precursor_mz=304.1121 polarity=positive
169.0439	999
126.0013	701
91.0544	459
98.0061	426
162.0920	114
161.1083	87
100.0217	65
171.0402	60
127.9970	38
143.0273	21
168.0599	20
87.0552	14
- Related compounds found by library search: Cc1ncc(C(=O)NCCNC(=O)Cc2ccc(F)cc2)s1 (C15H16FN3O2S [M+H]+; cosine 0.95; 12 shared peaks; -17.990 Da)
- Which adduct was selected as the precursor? [M+H]+
- Neutral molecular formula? C15H17N3O2S
- Which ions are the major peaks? 169.0439 C7H9N2OS+, 126.0013 C5H4NOS+, 91.0544 C7H7+
- Key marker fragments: 91.0544 = benzyl/tropylium
- SMILES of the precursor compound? Cc1ncc(C(=O)NCCNC(=O)Cc2ccccc2)s1
- Which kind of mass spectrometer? Bruker timsTOF Pro 2
- Energy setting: 40 eV
- CCS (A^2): 164.8
